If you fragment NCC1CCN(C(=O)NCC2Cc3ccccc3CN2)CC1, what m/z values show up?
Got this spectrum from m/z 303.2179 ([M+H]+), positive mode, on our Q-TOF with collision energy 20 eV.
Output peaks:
minor: 105.071. moderate: 98.097, 303.219. major: 115.124, 189.103.
CCS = 178.4
